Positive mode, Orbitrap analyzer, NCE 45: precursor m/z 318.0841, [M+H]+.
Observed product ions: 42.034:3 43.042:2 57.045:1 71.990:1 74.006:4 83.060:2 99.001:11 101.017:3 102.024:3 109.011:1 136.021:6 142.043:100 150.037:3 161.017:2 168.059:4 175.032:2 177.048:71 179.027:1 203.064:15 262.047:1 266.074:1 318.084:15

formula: C14H15N5S2
smiles: Cc1nnc(N2CCN(c3nsc4ccccc34)CC2)s1
